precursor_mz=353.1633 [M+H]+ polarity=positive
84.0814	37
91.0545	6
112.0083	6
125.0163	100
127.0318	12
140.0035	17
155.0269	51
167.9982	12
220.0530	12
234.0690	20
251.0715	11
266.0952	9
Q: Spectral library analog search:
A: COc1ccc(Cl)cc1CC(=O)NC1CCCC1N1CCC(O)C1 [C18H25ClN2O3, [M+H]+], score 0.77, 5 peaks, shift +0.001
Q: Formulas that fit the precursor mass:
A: C18H25ClN2O3 (+1.9 ppm), C12H26ClN6O2P (+4.8 ppm), C13H25FN4O4S (-5.8 ppm); 60 CHNOPSFCl formulas within 10 ppm
Q: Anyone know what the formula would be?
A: C18H25ClN2O3
Q: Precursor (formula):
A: C18H26ClN2O3+
Q: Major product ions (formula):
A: 155.0269 C8H8ClO+; 125.0163 C7H6Cl+; 84.0814 C5H10N+
Q: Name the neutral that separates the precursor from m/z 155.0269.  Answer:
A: C10H18N2O2
Q: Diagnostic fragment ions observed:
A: 125.0163 = chlorobenzyl; 91.0545 = benzyl/tropylium
Q: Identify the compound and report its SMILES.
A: COc1ccc(Cl)cc1CC(=O)N1CCCC1CN1CCOCC1
Q: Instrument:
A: Bruker timsTOF Pro 2
Q: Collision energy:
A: 60 eV
Q: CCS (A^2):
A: 179.7
